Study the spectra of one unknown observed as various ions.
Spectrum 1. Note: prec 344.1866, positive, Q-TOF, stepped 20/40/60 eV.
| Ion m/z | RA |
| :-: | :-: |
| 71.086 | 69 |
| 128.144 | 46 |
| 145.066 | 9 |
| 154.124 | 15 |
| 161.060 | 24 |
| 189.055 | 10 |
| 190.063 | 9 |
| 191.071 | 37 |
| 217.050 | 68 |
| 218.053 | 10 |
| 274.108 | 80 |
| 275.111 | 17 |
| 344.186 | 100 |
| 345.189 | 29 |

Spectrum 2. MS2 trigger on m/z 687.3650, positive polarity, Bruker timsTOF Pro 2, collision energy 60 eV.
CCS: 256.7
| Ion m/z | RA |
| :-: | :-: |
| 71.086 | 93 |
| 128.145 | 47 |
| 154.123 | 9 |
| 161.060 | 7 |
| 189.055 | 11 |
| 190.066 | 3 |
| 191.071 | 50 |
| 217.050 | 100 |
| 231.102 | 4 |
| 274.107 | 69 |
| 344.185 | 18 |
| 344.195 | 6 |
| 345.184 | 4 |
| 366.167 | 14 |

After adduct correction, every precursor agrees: 343.1793 from 344.1866 as [M+H]+; 343.1789 from 687.3650 as [2M+H]+.
Formula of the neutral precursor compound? C20H25NO4
Major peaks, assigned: from the [2M+H]+ precursor, 344.185 C20H26NO4+, 217.050 C12H9O4+, 191.071 C11H11O3+, 128.145 C8H18N+, 71.086 C5H11+
Output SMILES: COc1ccc2c(CC(=O)N(C3CC3)C(C)C(C)C)cc(=O)oc2c1
